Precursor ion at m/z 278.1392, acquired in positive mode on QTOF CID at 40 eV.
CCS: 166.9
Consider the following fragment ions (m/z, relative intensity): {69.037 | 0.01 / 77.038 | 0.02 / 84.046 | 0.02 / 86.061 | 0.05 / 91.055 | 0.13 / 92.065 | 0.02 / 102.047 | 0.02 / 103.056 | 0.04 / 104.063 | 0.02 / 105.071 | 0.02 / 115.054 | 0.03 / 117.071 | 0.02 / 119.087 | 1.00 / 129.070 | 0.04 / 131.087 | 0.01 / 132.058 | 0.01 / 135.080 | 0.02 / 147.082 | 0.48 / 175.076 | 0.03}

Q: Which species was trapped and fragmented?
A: [M+H]+
Q: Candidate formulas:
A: C15H19NO4 (+1.9 ppm), C8H16F5N5 (-2.4 ppm), C13H24FNS2 (-5.4 ppm), C10H19F4NO3 (+6.6 ppm), C13H16FN5O (-7.1 ppm); 15 CHNOPSFCl formulas within 10 ppm
Q: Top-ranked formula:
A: C15H19NO4
Q: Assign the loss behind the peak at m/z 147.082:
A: C5H9NO3
Q: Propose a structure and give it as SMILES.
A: Cc1cc2c(cc1C)OC(C(=O)NCC(C)C(=O)O)C2
